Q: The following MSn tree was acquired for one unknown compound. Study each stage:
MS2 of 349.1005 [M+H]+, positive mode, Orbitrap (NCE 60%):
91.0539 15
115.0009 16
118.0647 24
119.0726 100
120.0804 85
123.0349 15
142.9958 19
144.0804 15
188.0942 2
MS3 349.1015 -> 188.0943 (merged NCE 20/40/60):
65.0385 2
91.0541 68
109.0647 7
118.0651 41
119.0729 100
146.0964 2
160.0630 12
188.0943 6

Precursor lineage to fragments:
C17H18FN2O3S+ -(C6H6FO2S)-> C11H12N2O+
1. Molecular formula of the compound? C17H17FN2O3S
2. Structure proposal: Cc1ccc(N2CCC(NS(=O)(=O)c3cccc(F)c3)C2=O)cc1
3. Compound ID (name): 3-FLUORO-N-[1-(4-METHYLPHENYL)-2-OXOPYRROLIDIN-3-YL]BENZENE-1-SULFONAMIDE
